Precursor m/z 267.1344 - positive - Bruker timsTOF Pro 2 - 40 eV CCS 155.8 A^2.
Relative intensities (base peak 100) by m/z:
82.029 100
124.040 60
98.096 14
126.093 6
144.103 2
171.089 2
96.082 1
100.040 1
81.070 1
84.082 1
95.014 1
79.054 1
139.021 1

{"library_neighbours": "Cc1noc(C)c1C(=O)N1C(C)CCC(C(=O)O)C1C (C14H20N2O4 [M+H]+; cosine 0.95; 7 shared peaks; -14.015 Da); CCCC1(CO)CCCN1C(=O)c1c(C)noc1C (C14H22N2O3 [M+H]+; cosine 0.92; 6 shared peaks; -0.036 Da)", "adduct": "[M+H]+", "formula": "C13H18N2O4", "fragments": "124.040 C6H6NO2+, 98.096 C6H12N+, 82.029 C4H4NO+", "smiles": "Cc1noc(C)c1C(=O)N1CC(C(=O)O)CCC1C"}
